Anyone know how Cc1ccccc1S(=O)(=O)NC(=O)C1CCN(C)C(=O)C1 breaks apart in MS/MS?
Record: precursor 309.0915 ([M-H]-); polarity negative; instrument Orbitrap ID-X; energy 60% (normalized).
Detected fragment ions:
over 30%:
41.9981 [CNO-] / 107.0497 / 155.0167 [C7H7O2S-] / 170.0275 [C7H8NO2S-]
5 to 30%:
63.9619 [O2S-] / 79.9806 [H2NO2S-] / 91.0548 [C7H7-] / 106.0657
